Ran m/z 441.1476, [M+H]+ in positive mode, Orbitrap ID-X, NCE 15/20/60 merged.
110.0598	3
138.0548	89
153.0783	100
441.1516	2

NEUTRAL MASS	440.1406
FORMULA	C23H24N2O5S
SMILES	COc1ccc(OC)c(NS(=O)(=O)c2ccc(NC(=O)CCc3ccccc3)cc2)c1
NAME	N-[4-[(2,5-dimethoxyphenyl)sulfamoyl]phenyl]-3-phenylpropanamide
